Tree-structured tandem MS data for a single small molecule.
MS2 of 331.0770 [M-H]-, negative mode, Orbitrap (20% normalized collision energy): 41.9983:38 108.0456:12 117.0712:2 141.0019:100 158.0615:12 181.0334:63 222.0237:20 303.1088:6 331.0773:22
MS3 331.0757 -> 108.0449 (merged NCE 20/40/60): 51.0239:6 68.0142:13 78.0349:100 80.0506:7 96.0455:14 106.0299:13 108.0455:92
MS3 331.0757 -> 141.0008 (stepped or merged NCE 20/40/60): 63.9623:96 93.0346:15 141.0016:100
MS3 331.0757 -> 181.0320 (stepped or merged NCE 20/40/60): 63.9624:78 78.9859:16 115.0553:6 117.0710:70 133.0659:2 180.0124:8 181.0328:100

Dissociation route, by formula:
C16H15N2O4S- -(C10H9NO3S)-> C6H6NO-
C16H15N2O4S- -(C10H10N2O2)-> C6H5O2S-
C16H15N2O4S- -(C7H6N2O2)-> C9H9O2S-
Formula	C16H16N2O4S
Smiles	O=C(NOCc1cccnc1)C1CCS(=O)(=O)c2ccccc21
